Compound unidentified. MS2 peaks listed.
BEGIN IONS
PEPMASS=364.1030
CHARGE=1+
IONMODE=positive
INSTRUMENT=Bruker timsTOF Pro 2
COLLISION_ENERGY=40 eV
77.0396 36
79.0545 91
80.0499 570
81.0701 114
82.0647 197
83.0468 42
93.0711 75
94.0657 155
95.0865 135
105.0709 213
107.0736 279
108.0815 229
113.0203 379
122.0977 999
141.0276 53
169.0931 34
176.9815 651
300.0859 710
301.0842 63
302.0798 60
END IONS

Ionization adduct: [M+H]+. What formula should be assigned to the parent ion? C15H20F2NO5S+. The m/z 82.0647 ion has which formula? C5H8N+. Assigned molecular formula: C15H19F2NO5S. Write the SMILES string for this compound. CC(C)(C(=O)O)C1(O)CCN(S(=O)(=O)c2cc(F)cc(F)c2)CC1.
